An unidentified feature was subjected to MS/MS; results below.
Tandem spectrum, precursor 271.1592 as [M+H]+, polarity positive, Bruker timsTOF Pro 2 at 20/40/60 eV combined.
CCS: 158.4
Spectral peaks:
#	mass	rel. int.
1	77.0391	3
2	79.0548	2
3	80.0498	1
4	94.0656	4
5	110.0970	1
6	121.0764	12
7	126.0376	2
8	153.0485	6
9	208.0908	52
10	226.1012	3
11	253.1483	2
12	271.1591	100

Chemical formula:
C12H22N4OS
Q: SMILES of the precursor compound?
C1CCC(O)(CN(C)C)CN1c1nc(CC)ns1
